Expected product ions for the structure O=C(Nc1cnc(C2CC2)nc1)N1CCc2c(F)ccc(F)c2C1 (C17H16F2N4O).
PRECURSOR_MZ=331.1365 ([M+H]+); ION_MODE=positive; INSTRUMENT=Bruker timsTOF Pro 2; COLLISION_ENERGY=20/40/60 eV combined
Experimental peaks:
162.067|1.00 = C8H8N3O+,
331.137|0.25 = C17H17F2N4O+,
134.035|0.22 = C6H4N3O+,
170.078|0.10 = C9H10F2N+,
106.040|0.05 = C5H4N3+,
107.061|0.05 = C6H7N2+,
79.029|0.04 = C4H3N2+,
135.044|0.03 = C6H5N3O+,
107.024|0.02 = C5H3N2O+
Collision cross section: 183.2
